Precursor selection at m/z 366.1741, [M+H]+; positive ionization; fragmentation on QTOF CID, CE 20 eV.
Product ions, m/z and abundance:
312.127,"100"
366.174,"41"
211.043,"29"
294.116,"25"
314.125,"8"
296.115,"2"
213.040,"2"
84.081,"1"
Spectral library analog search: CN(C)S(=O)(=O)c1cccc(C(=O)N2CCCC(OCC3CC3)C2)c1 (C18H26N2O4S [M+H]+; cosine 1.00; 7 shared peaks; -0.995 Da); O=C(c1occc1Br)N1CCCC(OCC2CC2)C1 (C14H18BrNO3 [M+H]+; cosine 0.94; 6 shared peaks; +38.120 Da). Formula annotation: C19H27NO4S. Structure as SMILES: CCc1ccc(C(=O)N2CCC(OCC3CC3)CC2)cc1S(C)(=O)=O.
